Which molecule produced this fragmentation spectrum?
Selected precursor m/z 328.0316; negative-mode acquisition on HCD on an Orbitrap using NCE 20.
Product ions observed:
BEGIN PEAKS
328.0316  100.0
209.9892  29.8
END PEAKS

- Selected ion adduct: [M-H]-
- Identify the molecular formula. C16H12ClN3OS
- Molecular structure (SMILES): n1nc(NC(=O)Cc2ccccc2)sc1-c1ccccc1Cl
